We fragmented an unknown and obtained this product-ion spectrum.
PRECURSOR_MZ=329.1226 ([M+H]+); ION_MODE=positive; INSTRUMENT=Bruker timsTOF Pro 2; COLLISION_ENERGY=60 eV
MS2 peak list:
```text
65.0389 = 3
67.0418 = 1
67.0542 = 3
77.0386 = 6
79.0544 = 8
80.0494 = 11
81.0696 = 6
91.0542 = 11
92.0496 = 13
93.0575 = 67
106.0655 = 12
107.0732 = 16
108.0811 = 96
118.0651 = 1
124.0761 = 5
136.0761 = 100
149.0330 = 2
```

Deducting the [M+H]+ adduct from the precursor gives 329.1226 - 1.0073 = 328.1153 Da.
Of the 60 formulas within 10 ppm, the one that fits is C14H15F3N4O2 (+1.9 ppm, RDBE 8).
Product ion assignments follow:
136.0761 C8H10NO+, loss of C6H6F3N3O
108.0811 C7H10N+, loss of C7H6F3N3O2
106.0655 C7H8N+, loss of C7H8F3N3O2
92.0496 C6H6N+, loss of C8H10F3N3O2
80.0494 C5H6N+, loss of C9H10F3N3O2
Observed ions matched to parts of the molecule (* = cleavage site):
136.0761 *Cc1c(C)cc(C)[nH]c1=O
Result: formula C14H15F3N4O2, SMILES C(=O)(Cn1ccc(C(F)(F)F)n1)NCc1c(C)cc(C)[nH]c1=O
